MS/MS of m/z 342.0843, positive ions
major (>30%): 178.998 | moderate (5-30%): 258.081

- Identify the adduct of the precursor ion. [M+H]+
- Possible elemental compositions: C16H15N5S2 (+0.4 ppm), C16H7N9O (-1.0 ppm), C9H16ClF4N3O4 (+1.4 ppm), C13H13F2N5O2S (+3.6 ppm); 44 CHNOPSFCl formulas within 5 ppm
- What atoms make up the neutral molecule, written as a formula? C16H15N5S2
- Annotate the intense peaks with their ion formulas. 258.081 C12H12N5S+, 178.998 C9H7S2+
- Report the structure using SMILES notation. CCn1cnc2c(NC(c3cccs3)c3cccs3)ncnc21
- Instrument: Orbitrap ID-X
- Which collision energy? NCE 20
